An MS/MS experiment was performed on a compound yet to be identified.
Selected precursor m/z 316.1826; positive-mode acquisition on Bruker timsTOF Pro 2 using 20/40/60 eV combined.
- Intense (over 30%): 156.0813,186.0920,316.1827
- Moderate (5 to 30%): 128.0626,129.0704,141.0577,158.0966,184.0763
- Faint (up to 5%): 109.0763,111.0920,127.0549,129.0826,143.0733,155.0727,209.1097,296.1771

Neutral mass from [M+H]+: 316.1826 - 1.0073 = 315.1753 Da.
22 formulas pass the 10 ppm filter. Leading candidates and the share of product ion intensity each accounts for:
C18H22FN3O +2.0 ppm, 99%
C18H25N3S -5.1 ppm, 56%
C21H21N3 +5.6 ppm, 56%
Checked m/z 186.0920 again - fits C12H12NO+ under C18H22FN3O, nothing fits under C21H21N3.
The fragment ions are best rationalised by C18H22FN3O (delta +2.0 ppm, RDBE 9).
Breaking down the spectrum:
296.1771 C18H22N3O+, loss of hydrogen fluoride (FH)
186.0920 C12H12NO+, loss of C6H11FN2
184.0763 C12H10NO+, loss of C6H13FN2
158.0966 C11H12N+, loss of C7H11FN2O
156.0813 C11H10N+, loss of C7H13FN2O
143.0733 C10H9N+, loss of C8H14FN2O
141.0577 C10H7N+, loss of C8H16FN2O
129.0826 C6H10FN2+, loss of C12H13NO
127.0549 C7H8FO+, loss of C11H15N3
The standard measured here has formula C18H22FN3O and structure Cc1ccc2cc(C(=O)N3CCNCC(C)(F)C3)c(C)nc2c1.
